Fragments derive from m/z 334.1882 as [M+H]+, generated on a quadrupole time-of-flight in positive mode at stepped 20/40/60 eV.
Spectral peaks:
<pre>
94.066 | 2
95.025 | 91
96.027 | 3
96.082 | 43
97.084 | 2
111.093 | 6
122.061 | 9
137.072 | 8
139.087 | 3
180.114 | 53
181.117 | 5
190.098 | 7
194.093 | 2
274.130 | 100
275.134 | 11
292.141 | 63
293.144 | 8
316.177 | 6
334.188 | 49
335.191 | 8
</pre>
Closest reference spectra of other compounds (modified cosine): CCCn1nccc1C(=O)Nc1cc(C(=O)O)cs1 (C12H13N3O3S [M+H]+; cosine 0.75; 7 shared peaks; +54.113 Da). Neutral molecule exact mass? 333.1801. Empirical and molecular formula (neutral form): C16H23N5O3. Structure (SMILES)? O=C(c1ccnn1C(C)C)N1CCCC(O)(Cc2nc(C)no2)C1.
